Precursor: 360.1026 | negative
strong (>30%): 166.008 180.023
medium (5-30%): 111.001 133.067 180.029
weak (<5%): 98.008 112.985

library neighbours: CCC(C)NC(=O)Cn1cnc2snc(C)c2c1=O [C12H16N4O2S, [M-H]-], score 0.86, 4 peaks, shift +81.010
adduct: [M+HCOO]-
candidate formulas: C16H17N3O2S (+0.8 ppm), C11H20F2NO5P (-1.0 ppm), C15H19ClFNO3 (+2.1 ppm), C8H16ClF2N7O2 (+7.0 ppm); 49 CHNOPSFCl formulas within 10 ppm
formula: C16H17N3O2S
smiles: Cc1nsc2ncn(CC(O)CCc3ccccc3)c(=O)c12
name: 5-(2-hydroxy-4-phenylbutyl)-3-methyl-4H,5H-[1,2]thiazolo[5,4-d]pyrimidin-4-one
instrument: Bruker timsTOF Pro 2
collision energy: 40 eV
ccs: 186.3
